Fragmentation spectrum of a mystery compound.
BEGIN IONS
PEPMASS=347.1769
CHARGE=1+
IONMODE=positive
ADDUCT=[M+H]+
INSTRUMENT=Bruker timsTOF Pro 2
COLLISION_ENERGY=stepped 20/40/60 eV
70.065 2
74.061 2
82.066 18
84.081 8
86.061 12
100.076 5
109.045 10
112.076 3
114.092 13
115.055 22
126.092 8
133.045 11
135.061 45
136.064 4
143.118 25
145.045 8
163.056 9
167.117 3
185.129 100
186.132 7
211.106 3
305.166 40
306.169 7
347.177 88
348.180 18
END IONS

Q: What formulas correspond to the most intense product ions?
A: 305.166 C17H22FN2O2+; 185.129 C9H17N2O2+; 143.118 C7H15N2O+; 135.061 C9H8F+; 133.045 C9H6F+; 114.092 C6H12NO+; 86.061 C4H8NO+; 82.066 C5H8N+
Q: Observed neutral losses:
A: C2H2O (ketene) to 305.166
Q: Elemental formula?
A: C19H23FN2O3
Q: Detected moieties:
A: amide, benzene ring, piperidine, morpholine, aryl fluoride
Q: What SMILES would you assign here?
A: C1COC2CCN(C(=O)CC=Cc3ccccc3F)CC2N1C(C)=O
